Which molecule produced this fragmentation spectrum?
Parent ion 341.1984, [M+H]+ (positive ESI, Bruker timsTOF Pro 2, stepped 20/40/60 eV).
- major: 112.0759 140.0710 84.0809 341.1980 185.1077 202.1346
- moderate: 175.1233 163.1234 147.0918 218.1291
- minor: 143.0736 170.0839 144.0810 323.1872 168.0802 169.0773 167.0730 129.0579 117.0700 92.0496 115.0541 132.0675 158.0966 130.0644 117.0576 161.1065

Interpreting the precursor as [M+H]+ gives M = 341.1984 - 1.0073, i.e. 340.1911 Da.
10 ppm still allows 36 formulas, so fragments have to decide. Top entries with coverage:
C16H25FN4O3 +0.2 ppm, 89%
C9H25FN10OS -1.9 ppm, 91%
C19H24N4O2 +3.5 ppm, 98%
C9H22F2N10O2 +4.7 ppm, 93%
The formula C19H24N4O2 best accounts for the observed fragments, at +3.5 ppm and RDBE 10.
Peak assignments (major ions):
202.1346 C12H16N3+, loss of C7H9NO2
185.1077 C12H13N2+, loss of C7H12N2O2
140.0710 C7H10NO2+, loss of C12H15N3
112.0759 C6H10NO+, loss of C13H15N3O
84.0809 C5H10N+, loss of C14H15N3O2; tetrahydropyridinium (piperidine type)
Bond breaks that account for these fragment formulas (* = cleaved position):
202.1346 *NCc1ccccc1-n1nc(C)cc1C
185.1077 *Cc1ccccc1-n1nc(C)cc1C
140.0710 *C(=O)CN1CCCCC1=O
112.0759 *CN1CCCCC1=O
It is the C19H24N4O2 compound drawn as c1c(C)nn(-c2ccccc2CNC(=O)CN2CCCCC2=O)c1C.
